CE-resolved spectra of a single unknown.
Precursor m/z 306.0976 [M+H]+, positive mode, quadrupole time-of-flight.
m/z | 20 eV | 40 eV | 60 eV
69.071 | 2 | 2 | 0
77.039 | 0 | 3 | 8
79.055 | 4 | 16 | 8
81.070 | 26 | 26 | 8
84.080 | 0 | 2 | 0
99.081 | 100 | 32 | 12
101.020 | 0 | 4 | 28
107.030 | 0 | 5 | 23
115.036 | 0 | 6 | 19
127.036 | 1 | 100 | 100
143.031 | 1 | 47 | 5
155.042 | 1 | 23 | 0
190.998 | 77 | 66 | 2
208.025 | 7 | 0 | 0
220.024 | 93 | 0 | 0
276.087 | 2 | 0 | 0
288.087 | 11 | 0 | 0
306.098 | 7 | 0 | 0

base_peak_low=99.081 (C6H11O+); base_peak_high=127.036 (C7H5F2+)
Question: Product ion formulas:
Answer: 288.087 C13H16F2NO2S+; 220.024 C8H8F2NO2S+; 190.998 C7H5F2O2S+; 127.036 C7H5F2+; 115.036 C6H5F2+; 107.030 C7H4F+; 99.081 C6H11O+; 81.070 C6H9+
Question: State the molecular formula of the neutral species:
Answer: C13H17F2NO3S
Question: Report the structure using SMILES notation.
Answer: Cc1cc(F)c(S(=O)(=O)NCC2CCOCC2)cc1F
Question: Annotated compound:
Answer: 2,5-difluoro-4-methyl-N-[(oxan-4-yl)methyl]benzene-1-sulfonamide
